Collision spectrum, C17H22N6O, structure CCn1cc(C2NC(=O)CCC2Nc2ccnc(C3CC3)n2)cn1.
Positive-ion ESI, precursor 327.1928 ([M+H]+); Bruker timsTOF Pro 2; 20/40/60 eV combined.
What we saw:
[119.0611, 5] C7H7N2+
[136.0876, 26] C7H10N3+
[192.1137, 9] C10H14N3O+
[229.1458, 5]
[268.1561, 5] C15H18N5+
[282.1719, 9] C16H20N5+
[310.1676, 19] C17H20N5O+
[327.1947, 100] C17H23N6O+
Collision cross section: 184.5
